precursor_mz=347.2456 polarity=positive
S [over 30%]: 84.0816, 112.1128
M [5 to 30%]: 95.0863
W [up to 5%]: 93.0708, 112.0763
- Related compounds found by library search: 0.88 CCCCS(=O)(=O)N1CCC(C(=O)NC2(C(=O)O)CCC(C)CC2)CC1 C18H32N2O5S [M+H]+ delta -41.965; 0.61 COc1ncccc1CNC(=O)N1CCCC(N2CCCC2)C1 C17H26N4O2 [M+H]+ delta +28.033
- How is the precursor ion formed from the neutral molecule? [M+H]+
- Proposed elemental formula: C19H30N4O2
- To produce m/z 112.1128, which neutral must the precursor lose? C12H17N3O2
- Deduced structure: CC(=O)NC1(C(=O)N2CCCC2Cn2cc(C)cn2)CCC(C)CC1
- MS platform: Bruker timsTOF Pro 2
- Energy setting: 60 eV
